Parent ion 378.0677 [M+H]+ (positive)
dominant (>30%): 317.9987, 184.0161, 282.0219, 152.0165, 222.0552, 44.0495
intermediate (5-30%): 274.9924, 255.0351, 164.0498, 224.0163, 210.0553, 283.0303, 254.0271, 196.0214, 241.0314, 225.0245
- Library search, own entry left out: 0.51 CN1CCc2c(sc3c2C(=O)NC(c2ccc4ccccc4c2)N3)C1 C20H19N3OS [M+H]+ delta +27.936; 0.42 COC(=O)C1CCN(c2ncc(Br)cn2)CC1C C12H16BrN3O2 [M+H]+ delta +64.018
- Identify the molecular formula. C17H16ClN3O3S
- MS2 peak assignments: 317.9987 C15H9ClNO3S+; 282.0219 C15H8NO3S+; 274.9924 C14H8ClO2S+; 254.0271 C14H8NO2S+; 184.0161 C8H7ClNO2+; 152.0165 C7H6NOS+; 44.0495 C2H6N+
- Molecular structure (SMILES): CN1CCc2c(sc3c2C(=O)NC(c2cc4c(cc2Cl)OCO4)N3)C1
- Instrument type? Orbitrap ID-X
- CE: NCE 60%
